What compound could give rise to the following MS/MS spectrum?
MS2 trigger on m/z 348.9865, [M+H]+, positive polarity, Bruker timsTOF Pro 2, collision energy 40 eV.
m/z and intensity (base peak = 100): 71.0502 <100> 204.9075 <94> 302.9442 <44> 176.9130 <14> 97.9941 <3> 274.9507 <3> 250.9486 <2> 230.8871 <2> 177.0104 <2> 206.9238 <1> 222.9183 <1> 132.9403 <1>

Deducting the [M+H]+ adduct from the precursor gives 348.9865 - 1.0073 = 347.9792 Da.
Elemental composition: C11H13BrN2O4S, +3.7 ppm, RDBE 6.
Fragment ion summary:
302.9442 C9H8BrN2O3S+, loss of ethanol (C2H6O)
274.9507 C8H8BrN2O2S+, loss of C3H6O2
204.9075 C4H2BrN2OS+, loss of C7H12O3
176.9130 C3H2BrN2S+, loss of C8H12O4
71.0502 C4H7O+, loss of C7H7BrN2O3S
Assign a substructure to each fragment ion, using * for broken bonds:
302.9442 *C(=O)c1nc(NC(=O)C2CCCO2)sc1Br
274.9507 *c1nc(NC(=O)C2CCCO2)sc1Br
176.9130 *Nc1nc(*)c(Br)s1
71.0502 *C1CCCO1
Our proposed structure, CCOC(=O)c1nc(NC(=O)C2CCCO2)sc1Br, matches the formula C11H13BrN2O4S.
Stereoisomers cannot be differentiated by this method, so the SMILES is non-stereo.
